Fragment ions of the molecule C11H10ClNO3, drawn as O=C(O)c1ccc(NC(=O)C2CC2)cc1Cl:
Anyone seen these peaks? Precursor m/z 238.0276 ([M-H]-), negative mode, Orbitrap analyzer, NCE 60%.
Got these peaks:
	108.0454,100
	126.0114,34
	90.0347,30
	158.0609,27
	65.9983,7
	134.0246,6
	41.9982,6
	194.0376,5
